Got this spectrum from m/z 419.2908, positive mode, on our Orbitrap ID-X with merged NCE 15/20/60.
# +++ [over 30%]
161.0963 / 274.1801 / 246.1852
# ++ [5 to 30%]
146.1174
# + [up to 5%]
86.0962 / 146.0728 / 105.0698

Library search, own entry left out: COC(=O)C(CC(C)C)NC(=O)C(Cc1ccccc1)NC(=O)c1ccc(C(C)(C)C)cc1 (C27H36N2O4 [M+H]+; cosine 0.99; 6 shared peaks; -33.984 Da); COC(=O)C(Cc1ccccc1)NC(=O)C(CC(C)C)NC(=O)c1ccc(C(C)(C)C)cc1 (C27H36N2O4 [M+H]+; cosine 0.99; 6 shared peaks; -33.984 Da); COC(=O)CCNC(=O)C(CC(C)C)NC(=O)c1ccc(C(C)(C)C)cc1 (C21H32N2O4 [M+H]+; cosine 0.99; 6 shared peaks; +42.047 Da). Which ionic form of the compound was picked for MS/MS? [M+H]+. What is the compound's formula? C24H38N2O4. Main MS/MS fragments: 274.1801 C17H24NO2+; 246.1852 C16H24NO+; 161.0963 C11H13O+. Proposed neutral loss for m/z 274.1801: C7H15NO2. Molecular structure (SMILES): COC(=O)C(CC(C)C)NC(=O)C(CC(C)C)NC(=O)c1ccc(C(C)(C)C)cc1.
